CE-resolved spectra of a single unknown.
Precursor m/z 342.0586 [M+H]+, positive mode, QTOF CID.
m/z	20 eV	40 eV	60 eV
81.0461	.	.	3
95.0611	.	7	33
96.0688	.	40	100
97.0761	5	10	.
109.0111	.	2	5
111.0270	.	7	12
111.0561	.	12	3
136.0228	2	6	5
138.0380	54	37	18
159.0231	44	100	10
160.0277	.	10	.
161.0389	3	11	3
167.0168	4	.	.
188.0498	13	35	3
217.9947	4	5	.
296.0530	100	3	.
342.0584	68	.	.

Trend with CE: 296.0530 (C12H14N3O2S2+) dominant early, 96.0688 (C5H8N2+) dominant late.
What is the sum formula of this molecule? C13H15N3O4S2. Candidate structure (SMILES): Cc1c(S(=O)(=O)N2CCc3sccc3C2C(=O)O)cnn1C.
